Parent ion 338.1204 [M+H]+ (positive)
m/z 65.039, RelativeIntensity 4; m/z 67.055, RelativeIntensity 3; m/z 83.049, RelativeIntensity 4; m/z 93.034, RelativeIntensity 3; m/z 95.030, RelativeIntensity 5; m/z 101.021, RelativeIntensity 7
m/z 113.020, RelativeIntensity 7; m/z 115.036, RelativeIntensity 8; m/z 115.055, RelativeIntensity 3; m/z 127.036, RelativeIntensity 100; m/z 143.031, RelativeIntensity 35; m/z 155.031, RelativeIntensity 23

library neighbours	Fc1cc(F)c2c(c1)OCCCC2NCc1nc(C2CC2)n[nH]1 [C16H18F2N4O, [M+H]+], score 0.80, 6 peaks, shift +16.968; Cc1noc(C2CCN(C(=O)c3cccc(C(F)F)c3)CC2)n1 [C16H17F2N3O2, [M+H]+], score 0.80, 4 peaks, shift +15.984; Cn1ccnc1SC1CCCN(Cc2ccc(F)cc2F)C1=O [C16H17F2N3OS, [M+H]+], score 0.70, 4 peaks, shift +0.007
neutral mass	337.1126
formula	C17H17F2NO4
precursor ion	C17H18F2NO4+
fragments	155.031 C8H5F2O+, 143.031 C7H5F2O+, 127.036 C7H5F2+, 115.036 C6H5F2+, 113.020 C6H3F2+, 101.021 C5H3F2+, 83.049 C5H7O+, 65.039 C5H5+
smiles	O=C(O)C1(C(=O)N2CCC(Oc3cc(F)cc(F)c3)C2)CC=CC1
name	1-[3-(3,5-difluorophenoxy)pyrrolidine-1-carbonyl]cyclopent-3-ene-1-carboxylic acid
instrument	Bruker timsTOF Pro 2
collision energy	60 eV
ccs	178.4
